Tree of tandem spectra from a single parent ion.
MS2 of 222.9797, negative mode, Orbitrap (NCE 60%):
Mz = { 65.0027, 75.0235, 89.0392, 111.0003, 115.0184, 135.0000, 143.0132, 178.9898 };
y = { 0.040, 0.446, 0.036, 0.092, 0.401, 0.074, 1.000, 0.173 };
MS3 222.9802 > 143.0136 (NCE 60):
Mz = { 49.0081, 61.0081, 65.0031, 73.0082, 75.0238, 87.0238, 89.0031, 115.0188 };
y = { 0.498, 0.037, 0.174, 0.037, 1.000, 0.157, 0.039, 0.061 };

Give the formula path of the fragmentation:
C10H4ClO4- -(CHClO2)-> C9H3O2-
adduct: [M-H]-
formula: C10H5ClO4
smiles: O=C(O)c1cc(=O)c2cc(Cl)ccc2o1
